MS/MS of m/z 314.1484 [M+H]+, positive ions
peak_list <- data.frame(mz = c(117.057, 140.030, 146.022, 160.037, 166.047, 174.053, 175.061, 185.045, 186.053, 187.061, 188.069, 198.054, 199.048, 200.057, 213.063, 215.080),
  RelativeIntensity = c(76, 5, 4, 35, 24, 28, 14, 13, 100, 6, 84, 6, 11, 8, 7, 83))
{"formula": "C15H18F3N3O", "groups": "amide, tertiary amine, pyridine, trifluoromethyl", "smiles": "O=C(CN1CCc2ncc(C(F)(F)F)cc2C1)NCC1CC1", "instrument": "Bruker timsTOF Pro 2", "collision_energy": "60 eV", "ccs": "175.8"}
